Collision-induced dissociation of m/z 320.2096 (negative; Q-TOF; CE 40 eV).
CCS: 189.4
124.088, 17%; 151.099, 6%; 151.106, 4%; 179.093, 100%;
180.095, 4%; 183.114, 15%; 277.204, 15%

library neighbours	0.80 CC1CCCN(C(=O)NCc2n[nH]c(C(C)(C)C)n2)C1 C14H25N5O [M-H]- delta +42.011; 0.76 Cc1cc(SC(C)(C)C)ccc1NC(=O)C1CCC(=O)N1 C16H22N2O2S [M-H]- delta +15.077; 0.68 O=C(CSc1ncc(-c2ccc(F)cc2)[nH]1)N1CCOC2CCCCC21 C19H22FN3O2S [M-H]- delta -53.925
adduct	[M-H]-
formula	C16H27N5O2
fragments	277.204 C15H25N4O-; 183.114 C9H15N2O2-; 179.093 C8H11N4O-; 151.099 C7H11N4-; 124.088 C6H10N3-
smiles	CC(C)(C)c1nc(CNC(=O)N2CCC3(CCOCC3)C2)n[nH]1
